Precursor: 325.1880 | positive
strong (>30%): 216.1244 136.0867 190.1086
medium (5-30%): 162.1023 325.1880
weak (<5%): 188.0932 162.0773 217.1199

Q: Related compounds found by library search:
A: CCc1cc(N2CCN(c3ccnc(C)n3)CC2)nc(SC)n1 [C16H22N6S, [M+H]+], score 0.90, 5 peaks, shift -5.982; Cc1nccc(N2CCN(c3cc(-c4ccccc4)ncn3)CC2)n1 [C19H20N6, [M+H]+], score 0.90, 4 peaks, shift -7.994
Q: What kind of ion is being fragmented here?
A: [M+H]+
Q: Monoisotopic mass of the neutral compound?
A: 324.1811
Q: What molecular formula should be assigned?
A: C16H20N8
Q: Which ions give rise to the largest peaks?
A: 216.1244 C11H14N5+, 190.1086 C9H12N5+, 136.0867 C7H10N3+
Q: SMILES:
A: CCn1cnc2c(N3CCN(c4ccnc(C)n4)CC3)ncnc21
Q: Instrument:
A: Orbitrap ID-X
Q: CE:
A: NCE 45
